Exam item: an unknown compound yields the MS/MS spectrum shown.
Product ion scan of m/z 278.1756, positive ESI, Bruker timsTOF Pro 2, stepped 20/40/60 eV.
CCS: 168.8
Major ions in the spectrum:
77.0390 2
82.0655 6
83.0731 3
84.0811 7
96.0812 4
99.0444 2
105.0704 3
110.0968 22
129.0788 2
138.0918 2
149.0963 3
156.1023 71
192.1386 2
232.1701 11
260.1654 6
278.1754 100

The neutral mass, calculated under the [M+H]+ assumption, is 278.1756 - 1.0073 = 277.1683 Da.
Neutral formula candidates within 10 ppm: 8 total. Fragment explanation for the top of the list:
C9H23N7OS -0.6 ppm, 33%
C16H23NO3 +1.9 ppm, 100%
C13H24FNO4 -2.2 ppm, 80%
C10H24N5O2P +5.6 ppm, 81%
C9H20FN7O2 +7.5 ppm, 85%
Note: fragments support C16H23NO3 best. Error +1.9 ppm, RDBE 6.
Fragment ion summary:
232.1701 C15H22NO+, loss of formic acid (or H2O + CO) (CH2O2)
156.1023 C8H14NO2+, loss of C8H10O
110.0968 C7H12N+, loss of C9H12O3
84.0811 C5H10N+, loss of C11H14O3; tetrahydropyridinium (piperidine type)
82.0655 C5H8N+, loss of C11H16O3
Product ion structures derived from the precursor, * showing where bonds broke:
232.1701 *C1CCCN(CCOc2cc(C)ccc2C)C1
156.1023 *CCN1CCCC(C(=O)O)C1
110.0968 *CCN1CCCC(*)C1
84.0811 *C1CCCN(*)C1
The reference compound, Cc1ccc(C)c(OCCN2CCCC(C(=O)O)C2)c1, has the formula C16H23NO3.
